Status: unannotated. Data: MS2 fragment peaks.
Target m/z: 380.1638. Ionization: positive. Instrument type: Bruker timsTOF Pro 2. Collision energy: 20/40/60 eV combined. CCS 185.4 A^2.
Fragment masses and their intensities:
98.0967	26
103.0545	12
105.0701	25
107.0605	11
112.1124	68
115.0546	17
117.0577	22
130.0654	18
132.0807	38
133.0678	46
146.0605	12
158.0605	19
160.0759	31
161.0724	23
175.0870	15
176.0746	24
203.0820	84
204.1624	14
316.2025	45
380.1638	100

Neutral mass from [M+H]+: 380.1638 - 1.0073 = 379.1565 Da.
Candidates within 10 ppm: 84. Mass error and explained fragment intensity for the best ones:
C18H25N3O4S -0.1 ppm, 87%
C16H19F2N7O2 -0.8 ppm, 84%
C17H23FN5O2P -2.2 ppm, 84%
C18H23ClFN5O -2.6 ppm, 79%
Top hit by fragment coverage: C18H25N3O4S [-0.1 ppm, RDBE 8]
Which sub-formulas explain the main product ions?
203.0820 C11H11N2O2+, loss of C7H15NO2S
160.0759 C10H10NO+, loss of C8H16N2O3S
132.0807 C9H10N+, loss of C9H16N2O4S
112.1124 C7H14N+, loss of C11H12N2O4S
98.0967 C6H12N+, loss of C12H14N2O4S
For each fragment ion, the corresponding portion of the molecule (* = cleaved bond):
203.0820 *Nc1ccc(C2CC(=O)NC(=O)C2)cc1
112.1124 *N1CC(C)CC(C)C1
Here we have N-[4-(2,6-dioxopiperidin-4-yl)phenyl]-3,5-dimethylpiperidine-1-sulfonamide, C18H25N3O4S, whose SMILES is N1(S(=O)(=O)Nc2ccc(C3CC(=O)NC(=O)C3)cc2)CC(C)CC(C)C1.
